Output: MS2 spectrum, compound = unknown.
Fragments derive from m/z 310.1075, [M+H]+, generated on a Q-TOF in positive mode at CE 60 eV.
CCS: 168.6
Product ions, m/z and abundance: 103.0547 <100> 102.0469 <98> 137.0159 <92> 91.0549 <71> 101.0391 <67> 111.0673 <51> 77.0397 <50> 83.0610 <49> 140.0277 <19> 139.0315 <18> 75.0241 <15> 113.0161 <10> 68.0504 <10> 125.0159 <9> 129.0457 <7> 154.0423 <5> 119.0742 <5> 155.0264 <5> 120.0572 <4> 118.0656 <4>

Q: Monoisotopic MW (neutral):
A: 309.0993
Q: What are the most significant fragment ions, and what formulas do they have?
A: 139.0315 C8H8Cl+; 137.0159 C8H6Cl+; 111.0673 C4H7N4+; 103.0547 C8H7+; 102.0469 C8H6+; 101.0391 C8H5+; 91.0549 C7H7+; 77.0397 C6H5+
Q: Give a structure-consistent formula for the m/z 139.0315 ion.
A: C8H8Cl+
Q: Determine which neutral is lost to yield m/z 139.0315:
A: C5H9N5O2
Q: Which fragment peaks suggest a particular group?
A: 125.0159 = chlorobenzyl; 91.0549 = benzyl/tropylium; 77.0397 = phenyl
Q: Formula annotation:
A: C13H16ClN5O2
Q: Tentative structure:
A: CC(C)(NC(=O)C(O)Cc1ccccc1Cl)c1nnn[nH]1
